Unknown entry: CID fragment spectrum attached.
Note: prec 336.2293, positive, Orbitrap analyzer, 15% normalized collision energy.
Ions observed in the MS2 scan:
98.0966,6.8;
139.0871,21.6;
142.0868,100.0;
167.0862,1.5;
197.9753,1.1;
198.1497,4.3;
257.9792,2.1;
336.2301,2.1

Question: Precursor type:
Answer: [M+H]+
Question: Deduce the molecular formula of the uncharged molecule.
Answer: C18H29N3O3
Question: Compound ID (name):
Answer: tert-butyl 4-{[(2,5,6-trimethylpyrimidin-4-yl)oxy]methyl}piperidine-1-carboxylate
Question: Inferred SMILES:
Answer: Cc1nc(C)c(C)c(OCC2CCN(C(=O)OC(C)(C)C)CC2)n1
